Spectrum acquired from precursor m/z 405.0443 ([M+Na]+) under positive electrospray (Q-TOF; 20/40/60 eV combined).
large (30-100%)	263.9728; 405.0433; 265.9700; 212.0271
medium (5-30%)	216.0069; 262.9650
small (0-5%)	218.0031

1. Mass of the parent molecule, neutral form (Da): 382.0543
2. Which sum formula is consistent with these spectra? C20H15ClN2O2S
3. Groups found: benzene ring, aryl chloride
4. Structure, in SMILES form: O=S(Cc1nc(-c2ccccc2Cl)no1)Cc1cccc2ccccc12
